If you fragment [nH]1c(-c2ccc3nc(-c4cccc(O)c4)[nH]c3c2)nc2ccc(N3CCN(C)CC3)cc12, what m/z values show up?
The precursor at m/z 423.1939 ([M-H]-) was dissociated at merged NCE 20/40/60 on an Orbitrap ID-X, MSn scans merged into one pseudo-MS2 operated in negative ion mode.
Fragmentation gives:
tall (above 30% of base peak): 423.192 [C25H23N6O-]; 364.119 [C22H14N5O-]; 352.119 [C21H14N5O-]; 339.111 [C20H13N5O-] | medium (5-30%): 324.100 [C20H12N4O-]; 234.066; 338.116 [C21H14N4O-]; 324.124 [C20H14N5-] | short (below 5%): 335.116; 363.111 [C22H13N5O-]; 323.116; 296.106
